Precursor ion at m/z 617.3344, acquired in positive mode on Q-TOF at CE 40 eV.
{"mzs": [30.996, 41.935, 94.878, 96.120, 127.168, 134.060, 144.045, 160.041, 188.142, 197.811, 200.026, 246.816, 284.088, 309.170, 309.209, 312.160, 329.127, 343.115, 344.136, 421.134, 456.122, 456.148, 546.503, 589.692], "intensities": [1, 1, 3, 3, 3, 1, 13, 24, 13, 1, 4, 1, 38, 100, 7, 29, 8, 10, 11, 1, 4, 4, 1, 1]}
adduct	[2M+H]+
neutral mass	308.1637
formula	C18H20N4O
fragments	309.170 C18H21N4O+; 144.045 C9H6NO+
smiles	N1(C(=O)c2ccc3cc[nH]c3c2)CCC(Cc2cnn(C)c2)C1
name	6-{3-[(1-methyl-1H-pyrazol-4-yl)methyl]pyrrolidine-1-carbonyl}-1H-indole
